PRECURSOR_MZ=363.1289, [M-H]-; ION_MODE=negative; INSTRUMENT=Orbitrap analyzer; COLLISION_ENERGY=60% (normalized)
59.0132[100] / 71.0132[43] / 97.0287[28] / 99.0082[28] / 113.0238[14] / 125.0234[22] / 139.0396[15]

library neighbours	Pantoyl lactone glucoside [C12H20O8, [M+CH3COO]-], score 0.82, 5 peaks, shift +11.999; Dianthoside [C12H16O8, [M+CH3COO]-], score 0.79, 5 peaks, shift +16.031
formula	C15H24O10
fragments	139.0396 C7H7O3-; 125.0234 C6H5O3-; 113.0238 C5H5O3-; 99.0082 C4H3O3-; 97.0287 C5H5O2-; 71.0132 C3H3O2-; 59.0132 C2H3O2-
np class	Terpenoids > Monoterpenoids
name	Harpagide
smiles	O1C=CC2(O)C(O)CC(C)(O)C2C1OC1OC(CO)C(O)C(O)C1O
